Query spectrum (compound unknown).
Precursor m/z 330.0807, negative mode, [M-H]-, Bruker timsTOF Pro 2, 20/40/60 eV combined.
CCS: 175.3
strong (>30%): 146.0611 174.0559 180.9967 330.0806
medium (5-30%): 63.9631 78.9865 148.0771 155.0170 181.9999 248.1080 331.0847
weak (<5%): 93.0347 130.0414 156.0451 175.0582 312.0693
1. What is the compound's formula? C17H17NO4S
2. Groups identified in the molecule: amide; alcohol; benzene ring
3. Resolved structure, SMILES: CS(=O)(=O)c1ccccc1C(=O)NC1c2ccccc2CC1O
